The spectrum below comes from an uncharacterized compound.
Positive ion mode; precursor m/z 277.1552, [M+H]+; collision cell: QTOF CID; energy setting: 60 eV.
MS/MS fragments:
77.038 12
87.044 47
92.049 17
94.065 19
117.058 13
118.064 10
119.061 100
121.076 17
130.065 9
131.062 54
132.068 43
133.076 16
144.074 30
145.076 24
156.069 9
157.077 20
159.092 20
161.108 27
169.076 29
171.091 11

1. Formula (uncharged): C15H20N2O3
2. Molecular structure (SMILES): O=C(Nc1ccccc1N1CCCC1)C1COCCO1
